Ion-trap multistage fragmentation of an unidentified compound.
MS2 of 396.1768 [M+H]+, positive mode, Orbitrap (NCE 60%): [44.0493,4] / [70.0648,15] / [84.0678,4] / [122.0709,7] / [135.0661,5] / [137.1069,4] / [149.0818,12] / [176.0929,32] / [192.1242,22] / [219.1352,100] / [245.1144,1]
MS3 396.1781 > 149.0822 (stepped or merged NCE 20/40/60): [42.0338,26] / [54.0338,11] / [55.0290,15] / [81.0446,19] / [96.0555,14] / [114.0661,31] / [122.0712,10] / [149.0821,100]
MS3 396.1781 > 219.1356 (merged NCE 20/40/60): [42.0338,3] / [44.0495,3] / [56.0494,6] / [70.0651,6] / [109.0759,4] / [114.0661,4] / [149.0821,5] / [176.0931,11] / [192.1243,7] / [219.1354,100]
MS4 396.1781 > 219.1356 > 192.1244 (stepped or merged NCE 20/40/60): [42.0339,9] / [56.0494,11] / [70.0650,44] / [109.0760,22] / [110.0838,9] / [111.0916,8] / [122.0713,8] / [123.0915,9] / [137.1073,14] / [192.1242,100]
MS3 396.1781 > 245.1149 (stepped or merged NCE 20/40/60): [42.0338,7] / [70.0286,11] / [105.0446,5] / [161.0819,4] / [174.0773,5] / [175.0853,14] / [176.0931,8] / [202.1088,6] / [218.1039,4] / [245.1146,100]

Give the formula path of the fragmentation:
C19H22N7O3+ -(C9H7NO3)-> C10H15N6+ -(CHN)-> C9H14N5+
C19H22N7O3+ -(C8H9NO2)-> C11H13N6O+
- Top-ranked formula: C19H21N7O3
- SMILES: Cc1nnc2cc(N3CCN(C(=O)Nc4ccc5c(c4)OCCO5)CC3)cnn12
- Name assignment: N-(2,3-DIHYDRO-1,4-BENZODIOXIN-6-YL)-4-{3-METHYL-[1,2,4]TRIAZOLO[4,3-B]PYRIDAZIN-7-YL}PIPERAZINE-1-CARBOXAMIDE
